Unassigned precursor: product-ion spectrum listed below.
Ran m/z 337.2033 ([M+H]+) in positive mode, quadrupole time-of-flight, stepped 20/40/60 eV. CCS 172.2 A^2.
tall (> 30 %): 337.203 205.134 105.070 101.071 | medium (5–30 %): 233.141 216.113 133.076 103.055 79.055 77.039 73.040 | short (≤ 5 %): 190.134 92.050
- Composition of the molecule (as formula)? C20H24N4O
- Output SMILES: Cc1nc2ccccc2n1CCCNC(=O)NC(C)c1ccccc1
